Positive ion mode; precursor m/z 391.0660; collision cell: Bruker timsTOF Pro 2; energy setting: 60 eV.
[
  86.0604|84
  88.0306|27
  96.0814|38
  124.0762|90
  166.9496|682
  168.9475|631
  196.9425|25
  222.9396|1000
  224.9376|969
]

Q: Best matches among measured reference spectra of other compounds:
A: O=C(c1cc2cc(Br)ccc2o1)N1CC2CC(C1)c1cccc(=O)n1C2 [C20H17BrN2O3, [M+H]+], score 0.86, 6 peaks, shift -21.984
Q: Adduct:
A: [M+H]+
Q: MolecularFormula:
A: C18H19BrN2O3
Q: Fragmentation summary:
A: 222.9396 C9H4BrO2+; 166.9496 C7H4Br+; 124.0762 C7H10NO+
Q: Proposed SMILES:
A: O=C(c1cc2cc(Br)ccc2o1)N1CCC(N2CCCC2=O)CC1
